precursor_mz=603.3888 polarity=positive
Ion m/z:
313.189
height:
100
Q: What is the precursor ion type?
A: [2M+Na]+
Q: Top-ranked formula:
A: C17H26N2O2
Q: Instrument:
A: Bruker timsTOF Pro 2
Q: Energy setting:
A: 20 eV
Q: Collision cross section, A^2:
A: 255.2
